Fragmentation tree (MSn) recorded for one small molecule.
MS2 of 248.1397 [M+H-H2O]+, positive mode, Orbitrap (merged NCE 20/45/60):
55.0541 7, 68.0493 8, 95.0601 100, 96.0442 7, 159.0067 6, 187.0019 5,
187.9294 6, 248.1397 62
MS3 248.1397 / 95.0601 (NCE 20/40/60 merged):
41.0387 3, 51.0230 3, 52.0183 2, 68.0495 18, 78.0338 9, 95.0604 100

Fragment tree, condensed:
C13H18N3O2+, minus C8H11NO2 gives C5H7N2+
Proposed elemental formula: C13H19N3O3
Which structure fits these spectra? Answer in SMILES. O=C(CCCCCCC(=O)Nc1cccnc1)NO
Name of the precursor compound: pyroxamide
